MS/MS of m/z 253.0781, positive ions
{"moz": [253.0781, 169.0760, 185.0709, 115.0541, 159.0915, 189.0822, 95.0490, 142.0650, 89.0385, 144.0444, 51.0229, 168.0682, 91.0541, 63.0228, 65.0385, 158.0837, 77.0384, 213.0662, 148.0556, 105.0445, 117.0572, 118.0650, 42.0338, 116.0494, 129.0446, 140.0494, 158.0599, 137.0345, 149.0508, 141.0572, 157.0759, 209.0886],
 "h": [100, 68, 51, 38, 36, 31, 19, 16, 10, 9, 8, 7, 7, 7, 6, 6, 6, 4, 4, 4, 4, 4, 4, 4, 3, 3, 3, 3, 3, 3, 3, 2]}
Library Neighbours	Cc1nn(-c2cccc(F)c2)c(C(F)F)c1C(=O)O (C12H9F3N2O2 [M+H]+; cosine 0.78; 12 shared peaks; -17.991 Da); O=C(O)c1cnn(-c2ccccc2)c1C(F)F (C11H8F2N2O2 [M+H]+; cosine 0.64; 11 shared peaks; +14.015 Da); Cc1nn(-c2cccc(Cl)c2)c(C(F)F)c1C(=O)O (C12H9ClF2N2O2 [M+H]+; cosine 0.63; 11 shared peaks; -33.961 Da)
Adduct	[M+H]+
Formula	C12H10F2N2O2
Fragments	189.0822 C11H10FN2+, 185.0709 C11H9N2O+, 169.0760 C11H9N2+, 168.0682 C11H8N2+, 159.0915 C10H11N2+, 158.0837 C10H10N2+, 142.0650 C10H8N+, 77.0384 C6H5+
Smiles	Cc1nn(-c2ccccc2)c(C(F)F)c1C(=O)O
Instrument	Orbitrap ID-X, MSn scans merged into one pseudo-MS2
Collision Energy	NCE 20/40/45/60 merged
